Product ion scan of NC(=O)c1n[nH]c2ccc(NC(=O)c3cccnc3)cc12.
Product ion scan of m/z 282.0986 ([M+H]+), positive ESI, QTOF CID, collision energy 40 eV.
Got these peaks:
m/z|rel_int [%]|ion
78.035|35|C5H4N+
105.038|9|
106.030|100|C6H4NO+
133.040|7|
154.066|4|
161.035|29|
166.066|4|
181.077|6|
182.068|4|
194.065|4|
208.065|17|
209.073|22|
210.069|7|
219.068|5|C13H7N4+
222.067|10|C13H8N3O+
236.066|3|
237.077|17|C13H9N4O+
247.062|3|C14H7N4O+
263.057|13|
265.073|60|C14H9N4O2+
Ion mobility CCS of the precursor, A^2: 162.4
